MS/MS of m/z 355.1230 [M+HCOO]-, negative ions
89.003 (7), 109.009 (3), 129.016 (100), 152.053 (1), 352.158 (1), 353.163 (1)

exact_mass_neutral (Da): 310.1241
What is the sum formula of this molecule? C14H16F2N4O2
What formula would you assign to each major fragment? 129.016 C6H3F2O-, 89.003 C6HO-
Elucidated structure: O=C(NCCOc1ccc(F)cc1F)NCCn1ccnc1
Instrument: Bruker timsTOF Pro 2
Energy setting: stepped 20/40/60 eV
Collision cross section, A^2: 183.7
